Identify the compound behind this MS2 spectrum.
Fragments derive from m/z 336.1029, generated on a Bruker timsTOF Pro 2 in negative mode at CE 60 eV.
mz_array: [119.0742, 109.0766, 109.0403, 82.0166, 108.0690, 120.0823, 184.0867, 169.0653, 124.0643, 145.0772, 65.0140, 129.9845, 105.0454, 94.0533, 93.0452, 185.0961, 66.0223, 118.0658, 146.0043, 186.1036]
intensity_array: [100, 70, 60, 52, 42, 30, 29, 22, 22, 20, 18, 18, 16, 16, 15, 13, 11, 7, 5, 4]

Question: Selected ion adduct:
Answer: [M-H]-
Question: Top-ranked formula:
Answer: C15H19N3O4S
Question: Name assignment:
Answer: 2,4-dimethyl-6-[1-(propan-2-yl)-1H-imidazole-4-sulfonamido]benzoic acid
Question: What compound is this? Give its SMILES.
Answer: Cc1cc(C)c(C(=O)O)c(NS(=O)(=O)c2cn(C(C)C)cn2)c1
